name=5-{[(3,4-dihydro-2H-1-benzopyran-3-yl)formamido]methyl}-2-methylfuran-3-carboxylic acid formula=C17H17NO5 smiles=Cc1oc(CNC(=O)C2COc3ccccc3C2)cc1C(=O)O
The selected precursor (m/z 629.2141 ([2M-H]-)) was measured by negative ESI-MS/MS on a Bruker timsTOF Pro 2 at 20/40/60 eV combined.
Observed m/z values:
peak_mz	Relative intensity	assignment
110.061	28	C6H8NO-
164.072	3	C9H10NO2-
176.071	2	C10H10NO2-
270.114	3	C16H16NO3-
314.103	100	C17H16NO5-
